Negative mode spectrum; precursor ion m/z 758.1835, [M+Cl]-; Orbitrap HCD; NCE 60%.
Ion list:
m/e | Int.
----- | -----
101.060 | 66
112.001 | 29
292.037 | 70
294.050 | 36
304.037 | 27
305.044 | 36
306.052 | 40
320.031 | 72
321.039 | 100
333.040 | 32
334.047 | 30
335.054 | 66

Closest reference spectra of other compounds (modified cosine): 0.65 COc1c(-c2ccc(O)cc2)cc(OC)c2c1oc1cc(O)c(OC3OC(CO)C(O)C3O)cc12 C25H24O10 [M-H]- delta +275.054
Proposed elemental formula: C34H36F3NO13
IHD? 16
Can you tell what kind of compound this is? Phenylpropanoids and polyketides > Anthracyclines
SMILES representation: CCCCC(=O)OCC(=O)C1(O)Cc2c(O)c3c(c(O)c2C(OC2CC(NC(=O)C(F)(F)F)C(O)C(C)O2)C1)C(=O)c1c(OC)cccc1C3=O
Can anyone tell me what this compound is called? Valrubicin
